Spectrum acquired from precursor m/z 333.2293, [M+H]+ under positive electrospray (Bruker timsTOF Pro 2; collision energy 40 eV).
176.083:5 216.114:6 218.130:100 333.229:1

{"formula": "C18H28N4O2", "smiles": "C1CCCN1c1cc(CNC(=O)N2CCC(O)C2(C)C)cc(C)n1", "name": "3-hydroxy-2,2-dimethyl-N-{[2-methyl-6-(pyrrolidin-1-yl)pyridin-4-yl]methyl}pyrrolidine-1-carboxamide"}
